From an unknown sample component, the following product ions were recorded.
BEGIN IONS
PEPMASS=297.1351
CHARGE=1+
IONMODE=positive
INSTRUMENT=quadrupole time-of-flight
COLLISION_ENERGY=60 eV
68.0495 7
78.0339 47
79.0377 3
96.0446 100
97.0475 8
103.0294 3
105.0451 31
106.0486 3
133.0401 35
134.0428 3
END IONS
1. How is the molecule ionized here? [M+H]+
2. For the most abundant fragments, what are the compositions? 133.0401 C7H5N2O+, 96.0446 C5H6NO+, 78.0339 C5H4N+
3. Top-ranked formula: C16H16N4O2
4. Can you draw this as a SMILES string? Cn1cc(C#N)cc1C(=O)N1CCC(Oc2cccnc2)C1
